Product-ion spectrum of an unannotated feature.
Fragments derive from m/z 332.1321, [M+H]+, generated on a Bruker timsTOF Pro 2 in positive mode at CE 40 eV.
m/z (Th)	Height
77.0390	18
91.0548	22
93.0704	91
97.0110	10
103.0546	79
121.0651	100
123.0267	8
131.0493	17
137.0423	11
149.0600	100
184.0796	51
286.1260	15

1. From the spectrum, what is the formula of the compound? C18H21NO3S
2. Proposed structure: C(C(=O)O)(c1ccccc1C)N1CC(CO)C(c2ccsc2)C1
